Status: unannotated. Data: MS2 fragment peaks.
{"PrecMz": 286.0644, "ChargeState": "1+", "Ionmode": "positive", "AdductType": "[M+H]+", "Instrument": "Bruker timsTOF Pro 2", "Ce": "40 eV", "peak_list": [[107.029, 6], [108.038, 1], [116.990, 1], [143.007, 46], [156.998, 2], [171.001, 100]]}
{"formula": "C13H13ClFNO3", "smiles": "Cc1cc(C(=O)N2CCCC2C(=O)O)c(Cl)cc1F", "name": "(2R)-1-(2-chloro-4-fluoro-5-methylbenzoyl)pyrrolidine-2-carboxylic acid"}
